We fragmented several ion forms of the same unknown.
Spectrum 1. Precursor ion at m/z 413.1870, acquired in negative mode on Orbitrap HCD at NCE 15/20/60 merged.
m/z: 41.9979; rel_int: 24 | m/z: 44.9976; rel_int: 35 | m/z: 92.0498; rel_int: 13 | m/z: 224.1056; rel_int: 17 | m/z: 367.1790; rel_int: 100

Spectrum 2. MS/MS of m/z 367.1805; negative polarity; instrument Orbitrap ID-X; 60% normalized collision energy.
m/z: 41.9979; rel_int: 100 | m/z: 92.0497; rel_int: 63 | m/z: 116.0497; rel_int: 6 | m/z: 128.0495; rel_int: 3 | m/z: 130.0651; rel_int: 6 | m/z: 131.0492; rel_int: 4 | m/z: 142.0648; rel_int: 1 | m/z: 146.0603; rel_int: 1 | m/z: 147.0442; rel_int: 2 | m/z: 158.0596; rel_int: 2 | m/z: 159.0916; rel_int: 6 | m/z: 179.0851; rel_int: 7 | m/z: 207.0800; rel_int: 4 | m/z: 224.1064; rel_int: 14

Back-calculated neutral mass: 368.1888 from 413.1870 as [M+HCOO]-; 368.1878 from 367.1805 as [M-H]-.
1. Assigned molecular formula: C25H24N2O
2. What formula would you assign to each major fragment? from the [M-H]- precursor, 224.1064 C15H14NO-; 179.0851 C14H11-; 159.0916 C10H11N2-; 130.0651 C9H8N-; 41.9979 CNO-
3. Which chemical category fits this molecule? Benzene and substituted derivatives / Diphenylmethanes
4. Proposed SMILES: O=C(CC(c1ccccc1)c1ccccc1)NCCc1c[nH]c2ccccc12
